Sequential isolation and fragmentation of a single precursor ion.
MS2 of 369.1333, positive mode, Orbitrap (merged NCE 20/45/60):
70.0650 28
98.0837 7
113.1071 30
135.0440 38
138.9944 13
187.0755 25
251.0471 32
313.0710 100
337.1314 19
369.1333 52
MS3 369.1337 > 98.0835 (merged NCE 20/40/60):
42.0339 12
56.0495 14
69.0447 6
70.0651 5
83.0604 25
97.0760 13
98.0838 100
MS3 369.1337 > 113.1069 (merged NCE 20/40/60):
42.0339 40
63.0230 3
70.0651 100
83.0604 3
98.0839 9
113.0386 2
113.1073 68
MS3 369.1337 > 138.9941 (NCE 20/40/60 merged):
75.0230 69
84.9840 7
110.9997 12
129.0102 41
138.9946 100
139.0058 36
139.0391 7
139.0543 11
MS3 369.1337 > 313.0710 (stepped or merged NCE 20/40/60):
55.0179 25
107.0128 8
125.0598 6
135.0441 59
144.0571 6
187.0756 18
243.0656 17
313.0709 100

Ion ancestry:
C21H21O6+ -(C4H8)-> C17H13O6+
Question: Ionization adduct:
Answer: [M+H]+
Question: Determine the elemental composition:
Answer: C21H20O6
Question: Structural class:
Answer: Flavones
Question: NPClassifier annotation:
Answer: Shikimates and Phenylpropanoids; Flavonoids
Question: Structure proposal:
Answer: COc1ccc(-c2oc3c(CC=C(C)C)c(O)cc(O)c3c(=O)c2O)cc1
Question: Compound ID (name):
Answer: Icaritin
Question: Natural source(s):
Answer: Epimedium wushanense, Epimedium diphyllum, Epimedium acuminatum
